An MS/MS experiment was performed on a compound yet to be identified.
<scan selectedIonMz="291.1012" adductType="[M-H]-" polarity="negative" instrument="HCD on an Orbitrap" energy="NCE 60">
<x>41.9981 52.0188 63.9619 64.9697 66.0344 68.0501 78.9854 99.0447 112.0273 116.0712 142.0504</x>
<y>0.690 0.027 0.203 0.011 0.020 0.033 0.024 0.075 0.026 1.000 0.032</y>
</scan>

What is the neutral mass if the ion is [M-H]-? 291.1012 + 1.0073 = 292.1085 Da.
Of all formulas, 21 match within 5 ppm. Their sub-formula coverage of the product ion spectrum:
C11H20N2O5S -2.8 ppm, 100%
C9H14F2N6O3 -3.7 ppm, 89%
C11H17FN2O6 +4.8 ppm, 89%
A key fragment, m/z 63.9619, matches O2S- derived from C11H20N2O5S and has no counterpart in C9H14F2N6O3.
Chosen: C11H20N2O5S. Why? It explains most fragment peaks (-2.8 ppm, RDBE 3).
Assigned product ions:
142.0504 C6H8NO3-, loss of C5H11NO2S
116.0712 C5H10NO2-, loss of C6H9NO3S
99.0447 C5H7O2-, loss of C6H12N2O3S
68.0501 C4H6N-, loss of C7H13NO5S
63.9619 O2S-, loss of C11H19N2O3
41.9981 CNO-, loss of C10H19NO4S; cyanate
Pieces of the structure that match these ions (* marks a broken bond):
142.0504 *C(=O)NC(C(=O)O)C(C)C
116.0712 *NC(C(=O)O)C(C)C
99.0447 *C(C(=O)O)C(C)C
68.0501 *NC(*)C(C)C
The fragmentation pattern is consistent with CC(C)C(NC(=O)N(C)C1CCS(=O)(=O)C1)C(=O)O, formula C11H20N2O5S.
